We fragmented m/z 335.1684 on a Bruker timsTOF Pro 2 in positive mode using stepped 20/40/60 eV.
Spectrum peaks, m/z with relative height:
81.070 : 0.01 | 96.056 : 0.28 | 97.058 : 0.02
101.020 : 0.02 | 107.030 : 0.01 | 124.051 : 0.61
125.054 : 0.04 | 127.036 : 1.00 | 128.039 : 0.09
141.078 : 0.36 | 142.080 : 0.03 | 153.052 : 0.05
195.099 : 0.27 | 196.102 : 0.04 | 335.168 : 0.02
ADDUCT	[M+H]+
FORMULA	C17H20F2N4O
SMILES	O=C(CCc1nnc[nH]1)NC1(c2ccc(F)cc2F)CCCCC1
NAME	N-[1-(2,4-difluorophenyl)cyclohexyl]-3-(4H-1,2,4-triazol-3-yl)propanamide
